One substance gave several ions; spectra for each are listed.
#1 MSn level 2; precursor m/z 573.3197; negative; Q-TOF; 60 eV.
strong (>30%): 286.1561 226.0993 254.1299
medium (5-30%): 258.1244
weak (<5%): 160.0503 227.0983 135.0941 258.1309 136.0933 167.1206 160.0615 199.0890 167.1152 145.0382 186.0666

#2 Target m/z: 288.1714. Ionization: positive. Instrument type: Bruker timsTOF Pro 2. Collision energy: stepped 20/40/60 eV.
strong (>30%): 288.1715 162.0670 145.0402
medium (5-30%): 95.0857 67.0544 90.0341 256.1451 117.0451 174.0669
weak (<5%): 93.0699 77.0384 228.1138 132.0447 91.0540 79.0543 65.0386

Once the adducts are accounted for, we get 287.1635 from 573.3197 as [2M-H]-, 287.1641 from 288.1714 as [M+H]+.
- Molecular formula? C16H21N3O2
- Peak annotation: from the [2M-H]- precursor, 286.1561 C16H20N3O2-; 258.1244 C14H16N3O2-; 254.1299 C15H16N3O-; 226.0993 C13H12N3O-; 160.0503 C8H6N3O-
- Which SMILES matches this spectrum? COCCC1(CNc2nc3ccccc3c(=O)[nH]2)CCC1
